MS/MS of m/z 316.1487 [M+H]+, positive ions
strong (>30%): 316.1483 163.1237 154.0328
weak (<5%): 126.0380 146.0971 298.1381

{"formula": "C17H21N3OS", "fragments": "163.1237 C10H15N2+; 154.0328 C7H8NOS+; 126.0380 C6H8NS+", "smiles": "CCc1nc(CC(=O)N2CCC(c3ccccn3)CC2)cs1", "instrument": "Bruker timsTOF Pro 2", "collision_energy": "20 eV", "ccs": "178.5"}
